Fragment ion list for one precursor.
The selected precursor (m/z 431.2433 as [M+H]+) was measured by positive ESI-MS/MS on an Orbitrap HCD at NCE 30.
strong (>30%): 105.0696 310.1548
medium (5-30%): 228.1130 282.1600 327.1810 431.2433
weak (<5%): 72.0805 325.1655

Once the [M+H]+ adduct is accounted for, M = 431.2433 - 1.0073 = 430.2360 Da.
Of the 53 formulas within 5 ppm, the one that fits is C26H30N4O2 (-2.0 ppm, RDBE 14).
Major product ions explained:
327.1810 C18H23N4O2+, loss of C8H8
310.1548 C18H20N3O2+, loss of C8H11N
282.1600 C17H20N3O+, loss of C9H11NO
228.1130 C13H14N3O+, loss of C13H17NO
105.0696 C8H9+, loss of C18H22N4O2
Rough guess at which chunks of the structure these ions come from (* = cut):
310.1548 *C(=O)C1CCN(c2nccnc2Oc2ccc(CC)cc2)CC1
282.1600 *C1CCN(c2nccnc2Oc2ccc(CC)cc2)CC1
Match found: C26H30N4O2 / CCc1ccc(Oc2nccnc2N2CCC(C(=O)NC(C)c3ccccc3)CC2)cc1
